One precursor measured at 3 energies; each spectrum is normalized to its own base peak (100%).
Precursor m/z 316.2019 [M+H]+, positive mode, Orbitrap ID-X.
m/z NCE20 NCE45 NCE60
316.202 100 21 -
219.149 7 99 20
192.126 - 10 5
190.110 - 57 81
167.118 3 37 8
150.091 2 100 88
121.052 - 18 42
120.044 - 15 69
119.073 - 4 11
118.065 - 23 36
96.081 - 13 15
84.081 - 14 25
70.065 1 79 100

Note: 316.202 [C18H26N3O2+] is the top peak at low CE, replaced by 70.065 [C4H8N+] once the energy is high.
Anyone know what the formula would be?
C18H25N3O2
Inferred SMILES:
COc1ccccc1N1CCN(C2CCN(C3CC3)C2=O)CC1
